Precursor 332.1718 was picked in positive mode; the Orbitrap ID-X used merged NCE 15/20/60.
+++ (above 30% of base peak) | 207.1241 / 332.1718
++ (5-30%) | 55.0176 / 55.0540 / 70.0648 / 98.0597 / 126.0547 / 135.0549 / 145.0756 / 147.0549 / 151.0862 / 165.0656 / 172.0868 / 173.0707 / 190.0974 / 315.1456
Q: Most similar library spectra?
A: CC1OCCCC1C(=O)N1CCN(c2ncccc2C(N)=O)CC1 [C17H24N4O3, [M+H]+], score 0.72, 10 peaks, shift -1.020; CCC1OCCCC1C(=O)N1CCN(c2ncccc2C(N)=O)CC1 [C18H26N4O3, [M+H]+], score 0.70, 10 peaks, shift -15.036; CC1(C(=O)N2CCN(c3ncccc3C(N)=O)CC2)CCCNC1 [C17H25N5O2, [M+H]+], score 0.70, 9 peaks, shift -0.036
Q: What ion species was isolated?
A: [M+H]+
Q: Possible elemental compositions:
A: C16H21N5O3 (+0.3 ppm), C14H23F2N5S (+0.9 ppm), C9H27ClN7O2P (-2.2 ppm), C12H25F3N3O2P (+2.6 ppm), C13H22FN5O4 (-3.2 ppm); 19 CHNOPSFCl formulas within 5 ppm
Q: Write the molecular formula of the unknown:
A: C16H21N5O3
Q: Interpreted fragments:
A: 207.1241 C10H15N4O+; 165.0656 C8H9N2O2+; 147.0549 C8H7N2O+
Q: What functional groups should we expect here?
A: amide, lactam, pyridine, piperazine
Q: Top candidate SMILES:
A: NC(=O)c1cccnc1N1CCN(C(=O)C2CCNC(=O)C2)CC1
